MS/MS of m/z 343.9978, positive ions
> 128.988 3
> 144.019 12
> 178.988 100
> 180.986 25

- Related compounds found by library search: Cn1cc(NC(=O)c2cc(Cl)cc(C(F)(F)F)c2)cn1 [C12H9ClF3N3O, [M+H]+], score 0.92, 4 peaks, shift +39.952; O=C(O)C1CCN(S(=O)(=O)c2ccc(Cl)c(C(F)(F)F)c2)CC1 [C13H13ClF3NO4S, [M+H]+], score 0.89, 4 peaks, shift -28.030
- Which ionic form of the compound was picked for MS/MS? [M+H]+
- Monoisotopic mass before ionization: 342.9893
- Which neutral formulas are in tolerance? C11H9ClF3NO4S (+3.6 ppm), C10H4F2N5O5P (-3.8 ppm), C8H8Cl2FN5O5 (+5.5 ppm); 105 CHNOPSFCl formulas within 10 ppm
- Based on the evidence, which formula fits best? C11H9ClF3NO4S
- What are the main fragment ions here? 178.988 C7H3ClF3+; 128.988 C4H3NO2S+
- Which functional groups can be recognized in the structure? carboxylic acid, sulfonamide, benzene ring, trifluoromethyl, aryl chloride
- Structure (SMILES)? FC(F)(F)c1ccc(Cl)c(S(=O)(=O)N2CCC2C(=O)O)c1
- Instrument: Bruker timsTOF Pro 2
- CE: 60 eV
- CCS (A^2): 163.4
